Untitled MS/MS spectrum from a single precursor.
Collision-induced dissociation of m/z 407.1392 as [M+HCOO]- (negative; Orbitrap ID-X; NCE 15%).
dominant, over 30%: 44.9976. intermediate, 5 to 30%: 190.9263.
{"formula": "C17H22N4O3S", "smiles": "CCC(=O)NCc1ccc(-c2noc(C3CCN(C(C)=O)CC3)n2)s1", "name": "N-({5-[5-(1-ACETYLPIPERIDIN-4-YL)-1,2,4-OXADIAZOL-3-YL]THIOPHEN-2-YL}METHYL)PROPANAMIDE"}
